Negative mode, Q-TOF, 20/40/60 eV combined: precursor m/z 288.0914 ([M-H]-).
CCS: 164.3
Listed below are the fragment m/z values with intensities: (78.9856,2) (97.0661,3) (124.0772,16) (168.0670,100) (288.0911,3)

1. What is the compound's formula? C12H19NO5S
2. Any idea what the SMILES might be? CC(CS(C)(=O)=O)N(C(=O)C1CC1C(=O)O)C1CC1
3. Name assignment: 2-[cyclopropyl(1-methanesulfonylpropan-2-yl)carbamoyl]cyclopropane-1-carboxylic acid
